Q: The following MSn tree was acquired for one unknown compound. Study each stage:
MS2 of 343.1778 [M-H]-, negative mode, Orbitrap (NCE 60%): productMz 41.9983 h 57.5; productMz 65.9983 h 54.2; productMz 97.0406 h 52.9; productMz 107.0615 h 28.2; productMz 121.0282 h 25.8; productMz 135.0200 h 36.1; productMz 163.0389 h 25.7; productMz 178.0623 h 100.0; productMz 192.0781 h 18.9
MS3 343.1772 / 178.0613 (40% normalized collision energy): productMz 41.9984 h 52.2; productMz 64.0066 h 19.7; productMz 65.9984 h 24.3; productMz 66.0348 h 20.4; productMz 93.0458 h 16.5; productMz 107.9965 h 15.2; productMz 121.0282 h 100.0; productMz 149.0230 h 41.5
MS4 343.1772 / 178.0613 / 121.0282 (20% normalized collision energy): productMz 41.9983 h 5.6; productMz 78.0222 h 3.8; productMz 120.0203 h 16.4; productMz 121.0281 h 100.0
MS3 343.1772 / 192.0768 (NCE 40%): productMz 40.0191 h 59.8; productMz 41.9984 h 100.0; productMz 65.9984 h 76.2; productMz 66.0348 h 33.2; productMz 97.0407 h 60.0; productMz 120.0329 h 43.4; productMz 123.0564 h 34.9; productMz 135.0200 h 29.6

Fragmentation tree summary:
C18H23N4O3-, minus C10H15NO gives C8H8N3O2-, minus C3H5O gives C5H3N3O-
C18H23N4O3-, minus C9H13NO gives C9H10N3O2-
Proposed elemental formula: C18H24N4O3
SMILES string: CCc1noc2nc(C)n(CC(=O)NCCC3=CCCCC3)c(=O)c12
